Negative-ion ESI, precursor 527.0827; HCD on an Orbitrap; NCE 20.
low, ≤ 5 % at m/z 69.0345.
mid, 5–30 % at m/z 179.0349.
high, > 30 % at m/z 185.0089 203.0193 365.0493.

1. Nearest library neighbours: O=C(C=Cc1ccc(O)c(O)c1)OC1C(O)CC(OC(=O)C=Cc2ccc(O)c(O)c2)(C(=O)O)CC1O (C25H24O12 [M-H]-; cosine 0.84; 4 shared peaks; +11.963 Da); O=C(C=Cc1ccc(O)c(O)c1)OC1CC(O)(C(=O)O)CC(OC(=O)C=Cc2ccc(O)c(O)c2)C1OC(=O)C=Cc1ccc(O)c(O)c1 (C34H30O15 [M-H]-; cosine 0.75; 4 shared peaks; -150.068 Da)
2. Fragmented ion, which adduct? [M-H]-
3. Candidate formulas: C25H20O13 (-0.8 ppm), C21H20Cl2F2N6O4 (+1.6 ppm), C18H17FN6O12 (+2.1 ppm), C15H20F3N8O6PS (-3.1 ppm); 346 CHNOPSFCl formulas within 5 ppm
4. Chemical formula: C25H20O13
5. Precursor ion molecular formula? C25H19O13-
6. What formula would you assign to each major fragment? 365.0493 C16H13O10-, 203.0193 C7H7O7-, 185.0089 C7H5O6-, 179.0349 C9H7O4-
7. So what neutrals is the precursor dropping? C9H6O3 (a caffeoyl unit) to 365.0493
8. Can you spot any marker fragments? 179.0349 = caffeate
9. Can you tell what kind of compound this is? Carboxylic acids and derivatives / Tetracarboxylic acids and derivatives
10. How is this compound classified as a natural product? Shikimates and Phenylpropanoids > Phenylpropanoids (C6-C3)
11. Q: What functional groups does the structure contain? carboxylic acid, ester, phenol, benzene ring
12. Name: (2S,3R,4R)-3,4-bis[[(E)-3-(3,4-dihydroxyphenyl)prop-2-enoyl]oxy]-3,4-dihydro-2H-pyran-2,6-dicarboxylic acid
13. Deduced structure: O=C(C=Cc1ccc(O)c(O)c1)OC1C=C(C(=O)O)OC(C(=O)O)C1OC(=O)C=Cc1ccc(O)c(O)c1
14. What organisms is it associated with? Ipomoea batatas
